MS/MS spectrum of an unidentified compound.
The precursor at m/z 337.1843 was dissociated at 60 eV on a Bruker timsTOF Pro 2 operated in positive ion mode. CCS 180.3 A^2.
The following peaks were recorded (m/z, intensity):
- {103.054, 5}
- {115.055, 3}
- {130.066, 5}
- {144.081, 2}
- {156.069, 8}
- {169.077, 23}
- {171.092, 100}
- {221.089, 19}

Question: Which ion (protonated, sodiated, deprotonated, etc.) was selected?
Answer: [M+H]+
Question: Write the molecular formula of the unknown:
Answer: C17H22F2N4O
Question: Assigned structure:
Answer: CC(C)N(C)C(=O)NC(Cc1nccn1C(F)F)c1ccccc1
